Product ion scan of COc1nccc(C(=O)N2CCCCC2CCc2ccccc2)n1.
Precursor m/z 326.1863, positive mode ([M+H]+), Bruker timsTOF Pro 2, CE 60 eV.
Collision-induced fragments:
M/Z	Int.
79.0546	0.022
81.0453	0.049
82.0292	0.066
91.0546	1.000
95.0243	0.026
103.0544	0.025
105.0701	0.064
109.0402	0.549
111.0559	0.172
115.0547	0.206
117.0704	0.198
129.0697	0.043
131.0863	0.091
